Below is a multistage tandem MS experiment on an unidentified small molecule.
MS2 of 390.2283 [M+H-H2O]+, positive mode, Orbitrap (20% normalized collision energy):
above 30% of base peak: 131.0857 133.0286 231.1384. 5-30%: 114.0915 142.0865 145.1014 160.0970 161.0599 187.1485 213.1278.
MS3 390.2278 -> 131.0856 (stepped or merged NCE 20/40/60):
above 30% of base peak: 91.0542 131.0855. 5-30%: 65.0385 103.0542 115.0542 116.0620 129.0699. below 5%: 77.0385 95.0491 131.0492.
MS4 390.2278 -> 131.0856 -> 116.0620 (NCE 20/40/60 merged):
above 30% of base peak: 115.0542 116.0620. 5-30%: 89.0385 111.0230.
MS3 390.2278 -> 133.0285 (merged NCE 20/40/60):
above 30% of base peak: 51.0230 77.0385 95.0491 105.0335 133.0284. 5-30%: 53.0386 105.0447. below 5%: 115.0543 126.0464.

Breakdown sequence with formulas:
C22H32NO5+ -(C12H21NO5)-> C10H11+ -(CH3)-> C9H8+
C22H32NO5+ -(C14H27NO3)-> C8H5O2+
Q: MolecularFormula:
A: C22H33NO6
Q: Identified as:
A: Berkedrimane B
Q: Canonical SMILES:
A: CC(=O)NC(C(=O)OC1CCC(C)(C)C2CC=C3C(=O)OCC3(O)C12C)C(C)C
Q: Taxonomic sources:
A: Penicillium solitum
